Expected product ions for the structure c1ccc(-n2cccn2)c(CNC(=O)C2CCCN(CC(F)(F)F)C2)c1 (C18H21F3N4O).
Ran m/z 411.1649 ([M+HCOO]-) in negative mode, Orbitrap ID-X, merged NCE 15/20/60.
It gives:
mz,intensity,formula
44.9977,999,
67.0296,55,C3H3N2-
115.0547,98,
131.0496,70,C9H7O-
158.0604,173,C10H8NO-
159.0444,311,
160.0398,298,
254.0925,69,
278.1183,69,
284.1027,53,
305.1289,91,
306.1135,98,
323.1394,529,
337.1557,136,
365.1520,276,
